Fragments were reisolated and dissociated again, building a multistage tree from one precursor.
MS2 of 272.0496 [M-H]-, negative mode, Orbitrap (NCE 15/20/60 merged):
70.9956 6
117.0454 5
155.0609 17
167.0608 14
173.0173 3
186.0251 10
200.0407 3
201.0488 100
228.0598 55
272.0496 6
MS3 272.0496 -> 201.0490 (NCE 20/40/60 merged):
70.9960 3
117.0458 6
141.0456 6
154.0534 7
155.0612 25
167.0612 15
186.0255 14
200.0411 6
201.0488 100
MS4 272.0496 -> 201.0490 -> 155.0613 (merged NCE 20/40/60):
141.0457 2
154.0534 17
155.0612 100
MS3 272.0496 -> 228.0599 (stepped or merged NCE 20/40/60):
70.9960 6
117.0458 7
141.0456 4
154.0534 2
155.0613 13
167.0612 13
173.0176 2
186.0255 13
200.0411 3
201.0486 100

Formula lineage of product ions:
C13H10N3O2S- -(CO2)-> C12H10N3S-
1. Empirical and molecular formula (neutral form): C13H11N3O2S
2. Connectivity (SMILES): Cc1ncsc1-c1nc2ccccc2n1CC(=O)O
3. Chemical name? 2-[2-(4-methyl-1,3-thiazol-5-yl)-1H-1,3-benzodiazol-1-yl]acetic acid
